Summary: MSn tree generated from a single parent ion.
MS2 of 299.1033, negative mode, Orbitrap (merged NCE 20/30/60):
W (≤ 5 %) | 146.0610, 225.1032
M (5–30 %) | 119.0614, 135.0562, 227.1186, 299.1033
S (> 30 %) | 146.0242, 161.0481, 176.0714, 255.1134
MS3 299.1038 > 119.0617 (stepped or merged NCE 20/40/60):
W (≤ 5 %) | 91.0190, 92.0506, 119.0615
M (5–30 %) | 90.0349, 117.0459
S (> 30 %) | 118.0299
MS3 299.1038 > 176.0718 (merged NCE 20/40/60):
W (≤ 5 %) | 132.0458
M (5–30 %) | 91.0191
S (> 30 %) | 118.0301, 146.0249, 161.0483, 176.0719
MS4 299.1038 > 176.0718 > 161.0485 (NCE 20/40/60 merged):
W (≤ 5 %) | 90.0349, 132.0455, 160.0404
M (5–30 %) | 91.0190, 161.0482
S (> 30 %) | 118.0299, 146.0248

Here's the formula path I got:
C16H15N2O4- -(C9H8O4)-> C7H7N2-
C16H15N2O4- -(C6H5NO2)-> C10H10NO2- -(CH3)-> C9H7NO2-
- Precursor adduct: [M-H]-
- Elemental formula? C16H16N2O4
- Compound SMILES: COc1cccc(CN(C)C(=O)c2ccc(C(=O)O)cn2)c1
